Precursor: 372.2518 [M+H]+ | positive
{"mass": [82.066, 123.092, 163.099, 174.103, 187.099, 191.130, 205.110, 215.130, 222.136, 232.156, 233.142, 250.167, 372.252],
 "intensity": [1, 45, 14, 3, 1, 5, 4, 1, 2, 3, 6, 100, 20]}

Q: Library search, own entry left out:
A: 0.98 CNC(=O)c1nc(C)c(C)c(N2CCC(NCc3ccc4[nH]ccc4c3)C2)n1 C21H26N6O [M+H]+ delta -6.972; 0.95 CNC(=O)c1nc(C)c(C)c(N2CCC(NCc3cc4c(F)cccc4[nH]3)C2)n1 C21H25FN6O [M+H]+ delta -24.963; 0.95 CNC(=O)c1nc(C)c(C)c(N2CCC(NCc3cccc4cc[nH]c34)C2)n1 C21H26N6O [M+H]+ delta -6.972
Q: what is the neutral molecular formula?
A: C19H29N7O
Q: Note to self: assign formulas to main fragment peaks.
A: 250.167 C12H20N5O+, 232.156 C12H18N5+, 205.110 C10H13N4O+, 191.130 C10H15N4+, 163.099 C8H11N4+, 123.092 C7H11N2+
Q: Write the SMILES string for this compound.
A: c1(C(=O)NC)nc(C)c(C)c(N2CCC(NC(C)c3cc(C)n(C)n3)C2)n1
Q: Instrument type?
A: Bruker timsTOF Pro 2
Q: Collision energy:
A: 20/40/60 eV combined
Q: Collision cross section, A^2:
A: 194.3
